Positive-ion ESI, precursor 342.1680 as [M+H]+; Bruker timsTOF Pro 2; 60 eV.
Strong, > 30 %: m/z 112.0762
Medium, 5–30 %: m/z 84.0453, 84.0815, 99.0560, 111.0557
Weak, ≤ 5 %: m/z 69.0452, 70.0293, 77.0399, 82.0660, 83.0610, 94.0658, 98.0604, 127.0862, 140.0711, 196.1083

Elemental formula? C16H19N7O2. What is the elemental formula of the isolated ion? C16H20N7O2+. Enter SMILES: Cc1nnc(C2CN(Cc3nnnn3-c3ccccc3)CC(C)O2)o1. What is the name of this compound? (2R,6R)-2-methyl-6-(5-methyl-1,3,4-oxadiazol-2-yl)-4-[(1-phenyl-1H-1,2,3,4-tetrazol-5-yl)methyl]morpholine.
